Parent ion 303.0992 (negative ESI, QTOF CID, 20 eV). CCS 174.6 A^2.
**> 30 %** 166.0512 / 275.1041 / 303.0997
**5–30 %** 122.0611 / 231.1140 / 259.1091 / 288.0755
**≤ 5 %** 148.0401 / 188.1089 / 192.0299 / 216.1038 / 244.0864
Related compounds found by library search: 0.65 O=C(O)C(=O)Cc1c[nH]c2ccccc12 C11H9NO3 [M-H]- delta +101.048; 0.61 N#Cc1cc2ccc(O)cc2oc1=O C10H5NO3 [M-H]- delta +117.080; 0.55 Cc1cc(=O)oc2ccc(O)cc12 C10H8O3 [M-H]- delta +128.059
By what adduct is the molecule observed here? [M-H]-
Anyone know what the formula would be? C15H16N2O5
Formula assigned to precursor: C15H15N2O5-
Write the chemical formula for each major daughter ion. 275.1041 C14H15N2O4-, 166.0512 C8H8NO3-, 122.0611 C7H8NO-
Can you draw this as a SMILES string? COc1cc(NC(=O)c2ncoc2C(C)C)ccc1C(=O)O
What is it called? 2-methoxy-4-[5-(propan-2-yl)-1,3-oxazole-4-amido]benzoic acid
